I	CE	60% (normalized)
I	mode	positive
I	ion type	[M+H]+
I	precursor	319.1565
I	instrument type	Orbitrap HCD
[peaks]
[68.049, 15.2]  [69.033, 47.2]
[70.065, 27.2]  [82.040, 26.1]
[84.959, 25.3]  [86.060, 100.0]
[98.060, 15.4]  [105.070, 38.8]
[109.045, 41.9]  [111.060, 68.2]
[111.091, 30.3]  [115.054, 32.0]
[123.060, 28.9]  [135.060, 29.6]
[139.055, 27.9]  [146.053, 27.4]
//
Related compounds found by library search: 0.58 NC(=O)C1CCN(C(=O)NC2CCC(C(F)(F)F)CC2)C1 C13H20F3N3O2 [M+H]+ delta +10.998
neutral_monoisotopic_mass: 318.1492
Which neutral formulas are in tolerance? C16H19FN4O2 (+0.1 ppm), C16H27FOS2 (+1.5 ppm), C17H23N2O2P (-1.5 ppm); 19 CHNOPSFCl formulas within 5 ppm
Give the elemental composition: C16H19FN4O2
Assign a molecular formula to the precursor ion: C16H20FN4O2+
Which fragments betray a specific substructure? 109.045 = fluorobenzyl, 70.065 = pyrrolinium (proline/pyrrolidine immonium)
Canonical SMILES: Cc1cc(F)ccc1C(O)Cn1cc(CN2CCCC2=O)nn1
